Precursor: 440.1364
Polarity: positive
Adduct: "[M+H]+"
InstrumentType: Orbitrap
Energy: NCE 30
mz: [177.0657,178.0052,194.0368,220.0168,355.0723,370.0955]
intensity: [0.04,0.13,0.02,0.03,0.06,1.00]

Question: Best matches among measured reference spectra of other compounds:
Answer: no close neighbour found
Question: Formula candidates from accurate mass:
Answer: C15H32Cl2FN3O2S2 (-1.3 ppm), C23H22ClN3O4 (-1.7 ppm), C17H25F3N3O3PS (-3.4 ppm); 115 CHNOPSFCl formulas within 5 ppm
Question: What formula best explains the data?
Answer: C23H22ClN3O4
Question: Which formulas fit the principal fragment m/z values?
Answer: 370.0955 C19H17ClN3O3+; 178.0052 C9H5ClNO+; 177.0657 C9H9N2O2+
Question: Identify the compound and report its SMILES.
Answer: O1CC(C)(C)C(=O)N(C)c2ccc(NC(=O)c3c(-c4ccccc4Cl)noc3C)cc21
